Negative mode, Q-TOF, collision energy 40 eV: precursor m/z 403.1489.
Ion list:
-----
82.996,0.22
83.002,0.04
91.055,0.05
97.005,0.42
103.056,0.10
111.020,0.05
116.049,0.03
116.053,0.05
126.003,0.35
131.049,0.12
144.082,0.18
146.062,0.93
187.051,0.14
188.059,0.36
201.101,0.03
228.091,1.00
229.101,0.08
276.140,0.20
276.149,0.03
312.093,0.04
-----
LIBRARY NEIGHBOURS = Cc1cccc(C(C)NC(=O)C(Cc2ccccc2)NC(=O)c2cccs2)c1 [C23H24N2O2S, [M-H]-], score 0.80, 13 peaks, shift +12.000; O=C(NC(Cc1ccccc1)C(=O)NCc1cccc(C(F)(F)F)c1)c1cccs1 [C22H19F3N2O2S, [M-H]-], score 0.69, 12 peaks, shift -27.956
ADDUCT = [M-H]-
FORMULA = C24H24N2O2S
SMILES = O=C(NC(Cc1ccccc1)C(=O)NC1CCCc2ccccc21)c1cccs1
